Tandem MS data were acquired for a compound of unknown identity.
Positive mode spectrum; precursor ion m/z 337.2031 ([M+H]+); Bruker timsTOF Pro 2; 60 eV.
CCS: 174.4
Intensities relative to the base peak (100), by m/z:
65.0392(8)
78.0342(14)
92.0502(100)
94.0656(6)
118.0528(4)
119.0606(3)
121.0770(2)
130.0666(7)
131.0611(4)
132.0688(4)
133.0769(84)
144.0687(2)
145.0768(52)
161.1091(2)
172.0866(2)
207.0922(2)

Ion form [M+H]+; neutral M computed as 337.2031 - 1.0073 = 336.1958.
formula_candidates=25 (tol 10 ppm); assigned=C20H24N4O; error=+2.4 ppm; rdbe=11
Sub-formulas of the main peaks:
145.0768 C9H9N2+, loss of C11H16N2O
133.0769 C8H9N2+, loss of C12H16N2O
92.0502 C6H6N+, loss of C14H19N3O
78.0342 C5H4N+, loss of C15H21N3O
65.0392 C5H5+, loss of C15H20N4O
Substructures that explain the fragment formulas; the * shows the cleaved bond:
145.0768 *Cc1c(C)nc2ccccn12
133.0769 *c1c(C)nc2ccccn12
92.0502 *Cc1cccnc1
78.0342 *c1cccnc1
What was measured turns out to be Cc1nc2ccccn2c1CN(Cc1cccnc1)CC1CCCO1, i.e. C20H24N4O.
